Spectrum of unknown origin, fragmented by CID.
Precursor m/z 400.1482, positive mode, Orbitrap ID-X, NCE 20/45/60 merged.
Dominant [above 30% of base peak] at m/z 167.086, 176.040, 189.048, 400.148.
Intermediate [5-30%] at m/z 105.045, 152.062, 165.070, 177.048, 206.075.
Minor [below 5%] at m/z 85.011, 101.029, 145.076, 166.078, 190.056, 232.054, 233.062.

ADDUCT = [M+H]+
NEUTRAL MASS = 399.1405
PRECURSOR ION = C24H22N3OS+
FRAGMENTS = 206.075 C10H12N3S+, 190.056 C10H10N2S+, 189.048 C10H9N2S+, 177.048 C9H9N2S+, 176.040 C9H8N2S+, 167.086 C13H11+, 166.078 C13H10+, 165.070 C13H9+
FORMULA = C24H21N3OS
RDBE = 16
CLASS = Benzenoids > Benzene and substituted derivatives > Diphenylmethanes
GROUPS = amide, benzene ring, pyridine, thiazole
SMILES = O=C(NCCc1csc(-c2ccncc2)n1)C(c1ccccc1)c1ccccc1
